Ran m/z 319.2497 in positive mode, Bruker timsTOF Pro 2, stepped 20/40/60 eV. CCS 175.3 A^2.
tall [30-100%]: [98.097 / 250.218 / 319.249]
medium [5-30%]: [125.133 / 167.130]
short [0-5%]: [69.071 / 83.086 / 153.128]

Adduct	[M+H]+
Formula	C18H30N4O
Smiles	CC1CC(C(=O)N2CCCC(n3ccnn3)CC2)CC(C)(C)C1
